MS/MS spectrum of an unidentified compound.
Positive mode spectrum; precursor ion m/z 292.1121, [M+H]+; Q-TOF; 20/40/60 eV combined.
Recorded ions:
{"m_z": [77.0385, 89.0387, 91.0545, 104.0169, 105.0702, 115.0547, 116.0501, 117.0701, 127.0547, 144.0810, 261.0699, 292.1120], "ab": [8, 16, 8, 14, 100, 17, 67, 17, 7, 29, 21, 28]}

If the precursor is [M+H]+, then M = 292.1121 - 1.0073 = 291.1048 Da.
Mass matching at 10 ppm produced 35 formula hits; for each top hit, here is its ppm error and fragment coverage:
C22H13N +0.1 ppm, 95%
C14H14F5N +0.6 ppm, 93%
C12H11F2N7 +1.5 ppm, 95%
C14H17N3O2S +2.3 ppm, 100%
Result: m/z 104.0169 explained (C3H6NOS+, C14H17N3O2S); not explained (C22H13N).
With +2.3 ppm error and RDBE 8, C14H17N3O2S fits the fragments better than the alternatives.
Sub-formulas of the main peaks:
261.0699 C13H13N2O2S+, loss of methylamine (CH5N)
117.0701 C9H9+, loss of C5H9N3O2S
105.0702 C8H9+, loss of C6H9N3O2S
104.0169 C3H6NOS+, loss of C11H12N2O
91.0545 C7H7+, loss of C7H11N3O2S; benzyl/tropylium
89.0387 C7H5+, loss of C7H13N3O2S
77.0385 C6H5+, loss of C8H13N3O2S; phenyl
Candidate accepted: CNC(=O)CSc1nnc(CC(C)c2ccccc2)o1, C14H17N3O2S.
